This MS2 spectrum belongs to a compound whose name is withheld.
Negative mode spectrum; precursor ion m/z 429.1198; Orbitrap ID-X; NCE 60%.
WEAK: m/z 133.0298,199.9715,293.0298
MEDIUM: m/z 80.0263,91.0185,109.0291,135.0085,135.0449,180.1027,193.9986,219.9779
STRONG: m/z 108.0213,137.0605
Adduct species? [M-H]-. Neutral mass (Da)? 430.1271. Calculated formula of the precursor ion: C20H21ClF3N2O3-. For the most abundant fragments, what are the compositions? 193.9986 C7H4ClF3N-, 180.1027 C10H14NO2-, 137.0605 C8H9O2-. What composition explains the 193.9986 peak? C7H4ClF3N-. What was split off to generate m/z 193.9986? C13H17NO3. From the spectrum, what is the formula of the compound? C20H22ClF3N2O3. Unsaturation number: 9. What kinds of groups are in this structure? amide, tertiary amine, benzene ring, trifluoromethyl, aryl chloride. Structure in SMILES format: Clc1ccc(NC(=O)c2c(OCC)cccc2OCCN(C)C)cc1C(F)(F)F.
